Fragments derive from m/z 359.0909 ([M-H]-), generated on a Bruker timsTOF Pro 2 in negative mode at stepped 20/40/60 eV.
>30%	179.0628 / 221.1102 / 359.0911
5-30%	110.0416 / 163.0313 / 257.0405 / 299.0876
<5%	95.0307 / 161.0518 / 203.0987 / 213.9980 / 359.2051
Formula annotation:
C15H21FN2O3S2
Degrees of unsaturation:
6
Can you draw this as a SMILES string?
CC(C)C1CN(C(=O)c2cc(F)ccc2NS(C)(=O)=O)CCS1
